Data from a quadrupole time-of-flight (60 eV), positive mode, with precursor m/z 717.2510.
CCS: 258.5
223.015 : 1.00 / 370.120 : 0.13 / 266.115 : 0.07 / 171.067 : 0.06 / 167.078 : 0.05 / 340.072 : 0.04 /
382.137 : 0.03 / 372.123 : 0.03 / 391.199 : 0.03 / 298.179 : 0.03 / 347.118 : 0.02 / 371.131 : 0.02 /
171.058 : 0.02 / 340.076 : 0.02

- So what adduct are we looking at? [2M+Na]+
- Formula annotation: C17H21N3O3S
- Identify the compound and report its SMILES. Cc1ccc2c(c1)N(C(=O)c1[nH]c(C)c(S(N)(=O)=O)c1C)CCC2
